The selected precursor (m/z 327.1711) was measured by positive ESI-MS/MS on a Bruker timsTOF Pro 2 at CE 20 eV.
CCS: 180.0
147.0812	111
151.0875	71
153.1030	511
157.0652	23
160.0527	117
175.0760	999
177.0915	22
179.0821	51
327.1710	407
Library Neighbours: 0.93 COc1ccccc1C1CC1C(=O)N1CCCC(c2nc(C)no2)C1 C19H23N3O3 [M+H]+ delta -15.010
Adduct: [M+H]+
Formula: C19H22N2O3
Groups: amide, methoxy, benzene ring, piperidine
Smiles: o1ccnc1C1CCN(C(=O)C2CC2c2ccc(OC)cc2)CC1
